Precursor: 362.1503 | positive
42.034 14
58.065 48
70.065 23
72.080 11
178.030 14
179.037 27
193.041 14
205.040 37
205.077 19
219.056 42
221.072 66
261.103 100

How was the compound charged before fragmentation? [M+H]+. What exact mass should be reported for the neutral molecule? 361.1438. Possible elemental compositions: C14H24F4NO3P (+0.1 ppm), C15H24ClF4NO2 (-0.4 ppm), C18H20FN3O4 (-2.1 ppm), C17H23F3NO2P (+3.2 ppm), C11H20FN9O2S (-4.0 ppm); 40 CHNOPSFCl formulas within 5 ppm. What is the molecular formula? C18H20FN3O4. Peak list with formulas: 221.072 C11H10FN2O2+; 219.056 C11H8FN2O2+; 205.040 C10H6FN2O2+; 179.037 C9H6FNO2+; 58.065 C3H8N+. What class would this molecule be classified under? Quinolines and derivatives / Quinoline carboxylic acids. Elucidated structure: CC1COc2c(N3CCN(C)CC3)c(F)cc3c(=O)c(C(=O)O)cn1c23. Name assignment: Levofloxacin. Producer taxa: Streptomyces hygroscopicus. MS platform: Orbitrap ID-X. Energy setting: NCE 60.
